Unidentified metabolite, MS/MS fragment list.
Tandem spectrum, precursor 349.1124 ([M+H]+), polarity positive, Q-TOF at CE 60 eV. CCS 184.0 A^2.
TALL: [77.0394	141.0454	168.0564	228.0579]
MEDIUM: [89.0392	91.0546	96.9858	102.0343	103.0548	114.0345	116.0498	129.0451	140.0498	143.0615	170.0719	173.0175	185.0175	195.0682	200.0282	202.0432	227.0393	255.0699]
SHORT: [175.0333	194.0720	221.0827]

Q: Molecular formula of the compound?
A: C19H16N4OS
Q: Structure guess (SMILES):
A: c1ccccc1OCCSc1ncnc2c1cnn2-c1ccccc1
Q: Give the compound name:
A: 4-[(2-phenoxyethyl)sulfanyl]-1-phenyl-1H-pyrazolo[3,4-d]pyrimidine
